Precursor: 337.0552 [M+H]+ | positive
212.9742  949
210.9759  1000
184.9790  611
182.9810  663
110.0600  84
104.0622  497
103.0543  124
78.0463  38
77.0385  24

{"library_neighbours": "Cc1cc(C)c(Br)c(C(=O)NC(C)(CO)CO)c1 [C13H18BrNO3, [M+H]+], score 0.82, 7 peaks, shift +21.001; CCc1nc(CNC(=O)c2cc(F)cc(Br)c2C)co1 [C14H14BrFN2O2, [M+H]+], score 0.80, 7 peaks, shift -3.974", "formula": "C15H17BrN2O2", "fragments": "210.9759 C9H8BrO+, 182.9810 C8H8Br+, 104.0622 C8H8+", "rdbe": "8", "smiles": "Cc1cc(C(=O)NCc2nc(C)c(C)o2)c(C)cc1Br", "instrument": "Bruker timsTOF Pro 2", "collision_energy": "40 eV", "ccs": "174.7"}
